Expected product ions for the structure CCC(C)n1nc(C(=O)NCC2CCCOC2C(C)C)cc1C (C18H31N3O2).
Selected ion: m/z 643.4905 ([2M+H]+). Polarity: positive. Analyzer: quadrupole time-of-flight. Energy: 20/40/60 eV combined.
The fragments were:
S (30-100%):
322.250	165.103
M (5-30%):
182.129	194.128
W (0-5%):
109.040
